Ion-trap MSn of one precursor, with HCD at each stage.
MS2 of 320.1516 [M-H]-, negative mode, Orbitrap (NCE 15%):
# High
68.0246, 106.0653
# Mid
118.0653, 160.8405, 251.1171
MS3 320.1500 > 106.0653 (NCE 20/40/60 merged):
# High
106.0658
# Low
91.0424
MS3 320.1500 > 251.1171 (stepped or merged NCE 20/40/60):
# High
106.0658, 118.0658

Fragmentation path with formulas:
C18H18N5O- -(C11H10N4O)-> C7H8N-
1. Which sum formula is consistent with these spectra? C18H19N5O
2. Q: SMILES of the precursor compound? Cc1cccc(NC(=O)NC(Cn2nccn2)c2ccccc2)c1
